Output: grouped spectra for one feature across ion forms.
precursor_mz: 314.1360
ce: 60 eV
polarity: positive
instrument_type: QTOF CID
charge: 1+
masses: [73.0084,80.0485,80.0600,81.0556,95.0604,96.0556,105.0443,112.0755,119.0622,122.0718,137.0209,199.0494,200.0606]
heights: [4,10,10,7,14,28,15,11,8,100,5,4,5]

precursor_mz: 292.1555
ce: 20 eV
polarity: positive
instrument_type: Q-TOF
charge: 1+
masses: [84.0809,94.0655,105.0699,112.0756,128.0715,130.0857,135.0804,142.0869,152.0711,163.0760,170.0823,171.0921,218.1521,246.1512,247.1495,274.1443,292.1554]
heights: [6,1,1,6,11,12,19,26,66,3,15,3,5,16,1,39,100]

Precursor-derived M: 291.1468 from 314.1360 as [M+Na]+; 291.1482 from 292.1555 as [M+H]+.
Anyone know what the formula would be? C16H21NO4. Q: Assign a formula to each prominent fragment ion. from the [M+H]+ precursor, 274.1443 C16H20NO3+; 246.1512 C15H20NO2+; 152.0711 C8H10NO2+; 142.0869 C7H12NO2+; 135.0804 C9H11O+. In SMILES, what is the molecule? Cc1ccc(OCC(=O)N2CCCC(C(=O)O)C2)cc1C.
